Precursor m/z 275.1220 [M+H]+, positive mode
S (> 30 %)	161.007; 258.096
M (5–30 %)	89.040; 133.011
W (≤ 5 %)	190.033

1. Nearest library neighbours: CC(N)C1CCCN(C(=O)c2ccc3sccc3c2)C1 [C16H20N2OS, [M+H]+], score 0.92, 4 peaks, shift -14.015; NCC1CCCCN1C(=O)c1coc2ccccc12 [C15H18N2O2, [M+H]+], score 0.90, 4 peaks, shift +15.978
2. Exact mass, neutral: 274.1140
3. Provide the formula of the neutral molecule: C15H18N2OS
4. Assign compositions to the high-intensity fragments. 258.096 C15H16NOS+; 161.007 C9H5OS+; 133.011 C8H5S+
5. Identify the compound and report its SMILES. c12ccccc1scc2C(=O)N1CCC(C)(N)CC1
6. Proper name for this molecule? 1-(1-benzothiophene-3-carbonyl)-4-methylpiperidin-4-amine
7. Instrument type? Bruker timsTOF Pro 2
8. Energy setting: stepped 20/40/60 eV
9. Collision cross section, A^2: 164.4
